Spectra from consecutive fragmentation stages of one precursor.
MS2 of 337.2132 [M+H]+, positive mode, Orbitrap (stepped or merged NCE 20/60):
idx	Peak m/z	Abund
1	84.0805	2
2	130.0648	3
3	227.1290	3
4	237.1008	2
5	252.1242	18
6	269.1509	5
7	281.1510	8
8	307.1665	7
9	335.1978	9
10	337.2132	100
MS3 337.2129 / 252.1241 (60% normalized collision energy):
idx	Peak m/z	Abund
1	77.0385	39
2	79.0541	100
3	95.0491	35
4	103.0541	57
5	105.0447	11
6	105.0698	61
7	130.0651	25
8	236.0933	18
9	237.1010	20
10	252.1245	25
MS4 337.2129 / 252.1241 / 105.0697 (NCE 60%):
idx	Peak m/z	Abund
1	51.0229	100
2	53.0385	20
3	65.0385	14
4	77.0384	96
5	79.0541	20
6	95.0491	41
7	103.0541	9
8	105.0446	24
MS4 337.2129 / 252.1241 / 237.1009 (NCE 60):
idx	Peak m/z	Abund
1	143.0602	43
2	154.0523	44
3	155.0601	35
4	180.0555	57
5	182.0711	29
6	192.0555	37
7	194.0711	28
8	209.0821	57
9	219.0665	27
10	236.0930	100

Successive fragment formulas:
C19H25N6+, minus C5H11N gives C14H14N5+, minus C6H5N5 gives C8H9+
C19H25N6+, minus C5H11N gives C14H14N5+, minus CH3 gives C13H11N5+
Formula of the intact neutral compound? C19H24N6
2D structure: Cc1ccc(Nc2nc(N3CCCCC3)nc3c2cnn3C)c(C)c1
